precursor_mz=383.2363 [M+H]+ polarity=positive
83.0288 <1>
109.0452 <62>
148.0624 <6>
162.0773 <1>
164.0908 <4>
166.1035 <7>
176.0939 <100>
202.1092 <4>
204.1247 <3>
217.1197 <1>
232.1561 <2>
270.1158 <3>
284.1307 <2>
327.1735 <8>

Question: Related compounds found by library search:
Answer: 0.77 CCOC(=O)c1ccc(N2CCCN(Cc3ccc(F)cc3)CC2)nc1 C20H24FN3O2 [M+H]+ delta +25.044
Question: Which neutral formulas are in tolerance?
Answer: C21H27FN6 (+2.4 ppm), C17H36Cl2N4O (+6.3 ppm), C16H36ClN4O2P (+6.8 ppm), C21H32F2N2S (+9.4 ppm); 46 CHNOPSFCl formulas within 10 ppm
Question: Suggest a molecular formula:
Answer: C21H27FN6
Question: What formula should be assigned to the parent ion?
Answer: C21H28FN6+
Question: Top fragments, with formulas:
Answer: 327.1735 C17H20FN6+; 176.0939 C8H10N5+; 109.0452 C7H6F+
Question: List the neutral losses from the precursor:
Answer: C4H8 (butene) to 327.1735
Question: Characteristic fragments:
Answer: 109.0452 = fluorobenzyl
Question: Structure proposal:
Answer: CC(C)(C)n1ncc2c(N3CCCN(Cc4ccc(F)cc4)CC3)ncnc21
Question: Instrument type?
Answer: Bruker timsTOF Pro 2
Question: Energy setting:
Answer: 40 eV
Question: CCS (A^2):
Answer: 191.2
